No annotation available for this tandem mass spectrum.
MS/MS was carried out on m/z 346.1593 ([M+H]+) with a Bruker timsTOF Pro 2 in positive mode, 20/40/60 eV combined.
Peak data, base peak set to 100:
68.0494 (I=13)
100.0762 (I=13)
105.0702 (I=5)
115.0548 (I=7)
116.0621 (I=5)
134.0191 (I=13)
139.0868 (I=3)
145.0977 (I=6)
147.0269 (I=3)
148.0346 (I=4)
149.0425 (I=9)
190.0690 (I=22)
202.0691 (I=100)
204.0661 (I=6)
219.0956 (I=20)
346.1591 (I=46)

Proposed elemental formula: C18H23N3O2S
Give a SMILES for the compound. C1(C(=O)NCCc2nc(-c3ccccc3)c(C)s2)CC(OC)CN1
